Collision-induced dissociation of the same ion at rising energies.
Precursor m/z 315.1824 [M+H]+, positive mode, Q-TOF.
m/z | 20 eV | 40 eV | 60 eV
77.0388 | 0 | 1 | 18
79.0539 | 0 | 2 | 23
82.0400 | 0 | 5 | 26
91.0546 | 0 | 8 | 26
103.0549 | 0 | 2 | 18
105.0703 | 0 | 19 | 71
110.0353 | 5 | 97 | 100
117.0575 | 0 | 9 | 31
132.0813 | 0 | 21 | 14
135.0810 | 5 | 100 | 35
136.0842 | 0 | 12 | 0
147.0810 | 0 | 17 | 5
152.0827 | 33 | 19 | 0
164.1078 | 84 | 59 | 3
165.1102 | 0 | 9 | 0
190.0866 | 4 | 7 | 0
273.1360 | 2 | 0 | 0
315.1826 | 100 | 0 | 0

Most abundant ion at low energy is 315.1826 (C17H23N4O2+); at high energy it is 110.0353 (C4H4N3O+).
Formula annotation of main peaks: 164.1078 C10H14NO+; 152.0827 C7H10N3O+; 147.0810 C10H11O+; 135.0810 C9H11O+; 132.0813 C9H10N+; 117.0575 C8H7N+; 110.0353 C4H4N3O+; 105.0703 C8H9+. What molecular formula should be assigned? C17H22N4O2. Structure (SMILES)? COc1cccc2c1CCN(C(=O)Nc1ccn(C(C)C)n1)C2.
